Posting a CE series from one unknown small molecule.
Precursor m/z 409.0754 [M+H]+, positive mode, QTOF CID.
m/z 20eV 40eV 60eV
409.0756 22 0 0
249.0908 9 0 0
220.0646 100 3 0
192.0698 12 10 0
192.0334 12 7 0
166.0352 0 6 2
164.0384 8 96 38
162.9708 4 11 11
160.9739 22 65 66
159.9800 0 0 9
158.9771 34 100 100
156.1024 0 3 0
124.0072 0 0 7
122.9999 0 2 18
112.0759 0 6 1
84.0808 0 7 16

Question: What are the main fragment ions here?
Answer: 220.0646 C8H14NO4S+; 192.0698 C7H14NO3S+; 164.0384 C5H10NO3S+; 122.9999 C7H4Cl+; 84.0808 C5H10N+
Question: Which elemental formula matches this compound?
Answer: C16H22Cl2N2O4S
Question: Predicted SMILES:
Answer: C1C(C(=O)OCC)CCCN1S(=O)(=O)N(C)Cc1cccc(Cl)c1Cl
